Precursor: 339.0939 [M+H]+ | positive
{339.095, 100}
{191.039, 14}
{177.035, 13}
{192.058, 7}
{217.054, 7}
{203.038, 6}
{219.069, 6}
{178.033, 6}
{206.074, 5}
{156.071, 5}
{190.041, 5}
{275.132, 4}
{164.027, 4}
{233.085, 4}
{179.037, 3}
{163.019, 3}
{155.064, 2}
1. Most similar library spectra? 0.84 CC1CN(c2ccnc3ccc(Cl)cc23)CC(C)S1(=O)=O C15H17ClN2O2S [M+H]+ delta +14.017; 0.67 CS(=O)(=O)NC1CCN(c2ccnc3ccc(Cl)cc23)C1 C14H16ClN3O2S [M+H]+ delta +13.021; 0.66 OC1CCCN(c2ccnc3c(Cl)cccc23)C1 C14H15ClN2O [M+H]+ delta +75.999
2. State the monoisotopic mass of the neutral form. 338.0856
3. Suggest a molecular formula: C16H19ClN2O2S
4. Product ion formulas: 275.132 C16H20ClN2+; 233.085 C13H14ClN2+; 219.069 C12H12ClN2+; 217.054 C12H10ClN2+; 203.038 C11H8ClN2+; 191.039 C10H8ClN2+; 190.041 C11H9ClN+; 164.027 C9H7ClN+
5. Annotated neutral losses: O2S (sulfur dioxide) to 275.132
6. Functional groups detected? sulfone, benzene ring, pyridine, aryl chloride
7. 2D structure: CCC1CN(c2ccnc3ccc(Cl)cc23)CC(C)S1(=O)=O
8. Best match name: 4-(6-chloroquinolin-4-yl)-2-ethyl-6-methyl-1lambda6-thiomorpholine-1,1-dione
9. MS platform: Bruker timsTOF Pro 2
10. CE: 20/40/60 eV combined
11. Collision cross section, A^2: 176.0
